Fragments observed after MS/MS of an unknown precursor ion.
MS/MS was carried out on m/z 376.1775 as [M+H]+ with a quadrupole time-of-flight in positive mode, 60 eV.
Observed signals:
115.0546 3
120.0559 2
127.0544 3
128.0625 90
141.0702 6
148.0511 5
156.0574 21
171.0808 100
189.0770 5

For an [M+H]+ ion, the uncharged species has mass 376.1775 - 1.0073 = 375.1702 Da.
Taking C21H21N5O2 from the 71 candidates at 10 ppm (+1.9 ppm error, RDBE 14).
Working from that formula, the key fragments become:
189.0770 C9H9N4O+, loss of C12H13NO
171.0808 C12H11O+, loss of C9H11N5O
141.0702 C11H9+, loss of C10H13N5O2
128.0625 C10H8+, loss of C11H14N5O2
127.0544 C10H7+, loss of C11H15N5O2
Possible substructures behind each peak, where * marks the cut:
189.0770 *C(=O)c1cn(C)nc1-c1cnn(C)c1
171.0808 *Cc1ccc2cc(OC)ccc2c1
141.0702 *Cc1ccc2cc(*)ccc2c1
128.0625 *c1ccc2cc(*)ccc2c1
Verdict: COc1ccc2cc(CNC(=O)c3cn(C)nc3-c3cnn(C)c3)ccc2c1 (formula C21H21N5O2).
